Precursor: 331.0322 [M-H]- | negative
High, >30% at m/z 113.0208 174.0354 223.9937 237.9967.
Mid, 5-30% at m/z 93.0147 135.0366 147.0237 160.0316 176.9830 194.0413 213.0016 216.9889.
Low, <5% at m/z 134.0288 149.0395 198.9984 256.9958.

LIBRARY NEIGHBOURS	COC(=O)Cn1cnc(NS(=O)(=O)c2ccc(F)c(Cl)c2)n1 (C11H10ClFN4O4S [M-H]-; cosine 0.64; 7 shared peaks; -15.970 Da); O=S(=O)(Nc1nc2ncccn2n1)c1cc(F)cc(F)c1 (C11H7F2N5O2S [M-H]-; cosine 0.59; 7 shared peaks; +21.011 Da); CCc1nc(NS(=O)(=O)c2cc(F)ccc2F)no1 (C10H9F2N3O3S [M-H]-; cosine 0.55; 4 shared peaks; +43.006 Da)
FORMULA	C11H10F2N4O4S
PRECURSOR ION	C11H9F2N4O4S-
FRAGMENTS	256.9958 C8H3F2N4O2S-; 223.9937 C8H3FN3O2S-; 176.9830 C6H3F2O2S-; 113.0208 C6H3F2-; 93.0147 C6H2F-
NAME	methyl 2-[3-(2,4-difluorobenzenesulfonamido)-1H-1,2,4-triazol-1-yl]acetate
SMILES	COC(=O)Cn1cnc(NS(=O)(=O)c2ccc(F)cc2F)n1
INSTRUMENT	Bruker timsTOF Pro 2
COLLISION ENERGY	40 eV
CCS	167.7
